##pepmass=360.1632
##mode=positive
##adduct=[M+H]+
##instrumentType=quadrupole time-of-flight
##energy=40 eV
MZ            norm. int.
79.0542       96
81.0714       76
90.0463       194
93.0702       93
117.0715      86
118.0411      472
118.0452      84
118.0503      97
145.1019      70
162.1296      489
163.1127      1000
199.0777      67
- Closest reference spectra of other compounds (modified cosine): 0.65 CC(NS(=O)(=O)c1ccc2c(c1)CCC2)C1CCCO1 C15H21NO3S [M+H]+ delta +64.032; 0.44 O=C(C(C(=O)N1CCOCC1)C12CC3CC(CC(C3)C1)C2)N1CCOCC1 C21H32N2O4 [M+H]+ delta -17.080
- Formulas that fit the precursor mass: C20H25NO3S (+1.1 ppm), C10H23F2N7O3S (+2.3 ppm), C14H26N5O2PS (+4.0 ppm), C18H24F3NOS (+7.9 ppm), C13H26FNO9 (-9.0 ppm); 62 CHNOPSFCl formulas within 10 ppm
- Formula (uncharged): C20H25NO3S
- Resolved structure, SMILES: Cc1cc2c(o1)CC(C)(C)CC2NC(=O)c1cccc(CS(C)=O)c1
